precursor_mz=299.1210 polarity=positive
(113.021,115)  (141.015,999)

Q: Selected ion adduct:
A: [M+H]+
Q: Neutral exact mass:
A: 298.1129
Q: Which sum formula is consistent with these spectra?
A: C14H16F2N2O3
Q: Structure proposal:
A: CCOC(=O)N1CCN(C(=O)c2ccc(F)cc2F)CC1
Q: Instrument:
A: Bruker timsTOF Pro 2
Q: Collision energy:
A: 40 eV
Q: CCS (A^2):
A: 167.5
